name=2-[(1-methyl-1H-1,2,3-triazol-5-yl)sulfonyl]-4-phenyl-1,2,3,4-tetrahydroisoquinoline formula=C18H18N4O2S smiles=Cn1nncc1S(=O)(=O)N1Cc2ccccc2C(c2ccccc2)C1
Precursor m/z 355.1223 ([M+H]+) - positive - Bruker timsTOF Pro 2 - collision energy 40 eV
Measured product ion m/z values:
(84.057,80) (91.055,50) (115.055,44) (175.029,100) (178.079,50) (179.086,52) (193.101,44) (208.113,77)
Collision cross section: 175.3
